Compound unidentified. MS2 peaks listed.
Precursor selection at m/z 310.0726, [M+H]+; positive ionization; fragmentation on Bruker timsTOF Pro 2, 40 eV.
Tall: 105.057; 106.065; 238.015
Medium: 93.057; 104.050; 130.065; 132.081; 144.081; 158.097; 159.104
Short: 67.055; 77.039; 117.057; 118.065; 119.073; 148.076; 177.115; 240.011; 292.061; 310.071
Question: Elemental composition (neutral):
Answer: C12H14F3NO3S
Question: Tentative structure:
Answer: O=S(=O)(c1ccccc1N1CCC(O)CC1)C(F)(F)F
